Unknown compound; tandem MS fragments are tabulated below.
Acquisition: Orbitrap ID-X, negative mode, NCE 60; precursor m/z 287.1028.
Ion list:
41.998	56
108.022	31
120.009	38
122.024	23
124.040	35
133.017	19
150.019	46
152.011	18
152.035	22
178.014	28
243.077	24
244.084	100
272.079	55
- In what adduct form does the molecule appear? [M-H]-
- Neutral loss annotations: CH3 (a methyl radical) to 272.079
- Formula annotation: C15H16N2O4
- Canonical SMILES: CC=C1CC2C(=O)Nc3cc(O)c(OC)cc3C(=O)N2C1
- Molecule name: Oxotomaymycin
